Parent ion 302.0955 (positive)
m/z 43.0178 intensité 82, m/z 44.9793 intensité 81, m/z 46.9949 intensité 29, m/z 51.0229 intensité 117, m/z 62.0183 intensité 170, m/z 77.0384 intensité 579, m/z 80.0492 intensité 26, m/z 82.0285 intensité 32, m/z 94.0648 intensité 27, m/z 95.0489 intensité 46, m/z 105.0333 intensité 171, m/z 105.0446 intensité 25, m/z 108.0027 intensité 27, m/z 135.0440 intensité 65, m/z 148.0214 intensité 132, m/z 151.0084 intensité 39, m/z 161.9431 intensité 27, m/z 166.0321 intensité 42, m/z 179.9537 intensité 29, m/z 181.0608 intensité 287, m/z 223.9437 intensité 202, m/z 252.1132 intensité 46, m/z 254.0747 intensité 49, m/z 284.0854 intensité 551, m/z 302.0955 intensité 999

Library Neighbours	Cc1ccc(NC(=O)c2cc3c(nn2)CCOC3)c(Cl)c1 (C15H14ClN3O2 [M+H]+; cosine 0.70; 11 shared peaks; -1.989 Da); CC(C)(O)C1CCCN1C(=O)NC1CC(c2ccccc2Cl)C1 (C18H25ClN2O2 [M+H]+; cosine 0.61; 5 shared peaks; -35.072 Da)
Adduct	[M+H]+
Formula	C15H15N3O2S
Fragments	284.0854 C15H14N3OS+, 254.0747 C14H12N3S+, 166.0321 C8H8NOS+, 148.0214 C8H6NS+, 105.0333 C7H5O+, 77.0384 C6H5+, 44.9793 CHS+, 43.0178 C2H3O+
Diagnostic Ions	77.0384 = phenyl
Groups	amide; thioether; benzene ring
Smiles	n1nc2c(cc1C(=O)Nc1ccccc1SC)COCC2
Instrument	Orbitrap ID-X, MSn scans merged into one pseudo-MS2
Collision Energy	merged NCE 20/30/40/45/60
